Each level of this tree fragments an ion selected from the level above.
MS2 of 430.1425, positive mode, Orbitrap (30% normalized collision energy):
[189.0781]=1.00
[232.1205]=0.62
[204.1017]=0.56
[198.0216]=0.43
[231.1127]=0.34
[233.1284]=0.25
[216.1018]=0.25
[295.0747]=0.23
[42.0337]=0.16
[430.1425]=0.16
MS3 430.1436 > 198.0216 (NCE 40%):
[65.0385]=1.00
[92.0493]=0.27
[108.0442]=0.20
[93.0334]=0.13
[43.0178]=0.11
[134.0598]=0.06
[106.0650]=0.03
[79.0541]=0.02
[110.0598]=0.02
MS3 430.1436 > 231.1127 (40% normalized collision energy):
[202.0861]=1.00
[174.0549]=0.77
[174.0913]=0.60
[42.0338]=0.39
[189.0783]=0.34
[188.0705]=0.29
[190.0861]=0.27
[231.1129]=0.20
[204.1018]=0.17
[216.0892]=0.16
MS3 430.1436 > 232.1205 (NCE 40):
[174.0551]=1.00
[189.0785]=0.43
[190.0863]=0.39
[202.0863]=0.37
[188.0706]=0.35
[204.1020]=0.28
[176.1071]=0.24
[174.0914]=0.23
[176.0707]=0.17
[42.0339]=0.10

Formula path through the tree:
C21H24N3O5S+ -(C13H16N2O2)-> C8H8NO3S+
C21H24N3O5S+ -(C8H9NO3S)-> C13H15N2O2+
C21H24N3O5S+ -(C8H8NO3S)-> C13H16N2O2+
Adduct	[M+H]+
Formula	C21H23N3O5S
Smiles	C1CN(S(=O)(=O)c2ccc(NC(C)=O)cc2)CC12C(=O)N(C)c1ccc(OC)cc12
Name	N-[4-({5-METHOXY-1-METHYL-2-OXO-1,2-DIHYDROSPIRO[INDOLE-3,3'-PYRROLIDIN]-1'-YL}SULFONYL)PHENYL]ACETAMIDE
